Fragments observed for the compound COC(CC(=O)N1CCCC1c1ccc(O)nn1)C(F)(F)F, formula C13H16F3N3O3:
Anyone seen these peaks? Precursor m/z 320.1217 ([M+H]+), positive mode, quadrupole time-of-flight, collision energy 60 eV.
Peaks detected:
       peak_mz  Abundance [%]          label
============================================
      149.0716             43
      147.0561             40
      134.0482            100
      131.0620              7
      121.0770              9
      113.0217             45       C3H4F3O+
      106.0531              8        C6H6N2+
      104.0497              9         C7H6N+
       97.0403             90
       94.0655             13         C6H8N+
       77.0386             10
       70.0656             78         C4H8N+
